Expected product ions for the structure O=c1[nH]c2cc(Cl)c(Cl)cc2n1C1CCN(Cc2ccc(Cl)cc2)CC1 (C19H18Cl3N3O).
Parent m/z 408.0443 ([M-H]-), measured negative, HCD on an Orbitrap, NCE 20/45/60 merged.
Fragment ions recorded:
408.0429;100%(C19H17Cl3N3O-) 200.9624;75%(C7H3Cl2N2O-) 199.9545;19%
226.9780;7%(C9H5Cl2N2O-) 212.9623;6%(C8H3Cl2N2O-) 164.9860;6%(C7H2ClN2O-)
282.0208;3%(C12H10Cl2N3O-)
